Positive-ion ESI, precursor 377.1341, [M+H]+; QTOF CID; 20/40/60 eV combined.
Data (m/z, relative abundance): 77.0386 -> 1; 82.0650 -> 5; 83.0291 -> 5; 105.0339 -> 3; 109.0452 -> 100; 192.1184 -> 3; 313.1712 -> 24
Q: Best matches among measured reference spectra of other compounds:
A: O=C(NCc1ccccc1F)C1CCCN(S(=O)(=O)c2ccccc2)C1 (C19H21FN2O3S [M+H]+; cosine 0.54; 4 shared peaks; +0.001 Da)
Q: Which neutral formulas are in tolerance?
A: C13H27Cl2FN4OS (+0.4 ppm), C19H21FN2O3S (+3.0 ppm), C12H26Cl2N4O5 (-3.2 ppm), C11H25FN4O5S2 (+4.7 ppm), C13H22FN6O2PS (+5.8 ppm); 126 CHNOPSFCl formulas within 10 ppm
Q: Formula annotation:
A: C19H21FN2O3S
Q: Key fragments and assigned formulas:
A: 109.0452 C7H6F+, 105.0339 C7H5O+, 82.0650 C5H8N+
Q: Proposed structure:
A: O=C(NC1CCN(S(=O)(=O)Cc2ccc(F)cc2)CC1)c1ccccc1
